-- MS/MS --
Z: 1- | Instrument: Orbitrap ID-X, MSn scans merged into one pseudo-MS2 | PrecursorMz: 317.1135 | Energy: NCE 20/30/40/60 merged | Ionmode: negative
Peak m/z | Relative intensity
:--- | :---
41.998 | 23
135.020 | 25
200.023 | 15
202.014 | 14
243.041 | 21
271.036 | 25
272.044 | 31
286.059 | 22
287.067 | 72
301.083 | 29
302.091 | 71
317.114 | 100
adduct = [M-H]-
formula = C16H18N2O5
fragments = 302.091 C15H14N2O5-, 301.083 C15H13N2O5-, 287.067 C14H11N2O5-, 286.059 C14H10N2O5-, 135.020 C6H3N2O2-, 41.998 CNO-
diagnostic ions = 41.998 = cyanate
rdbe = 9
smiles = COc1ccc(NC(=O)c2cc(OC)c(OC)c(OC)c2)cn1
